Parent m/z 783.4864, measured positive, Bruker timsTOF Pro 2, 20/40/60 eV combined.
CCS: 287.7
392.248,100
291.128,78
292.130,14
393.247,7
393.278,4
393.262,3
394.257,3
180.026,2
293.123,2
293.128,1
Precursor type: [2M+H]+. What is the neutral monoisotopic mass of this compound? 391.2406. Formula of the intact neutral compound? C20H33N5OS. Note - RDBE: 7. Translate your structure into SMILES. CCN(CCC1CCN(Cc2cc(=O)n3nc(C)sc3n2)CC1)CC(C)C.
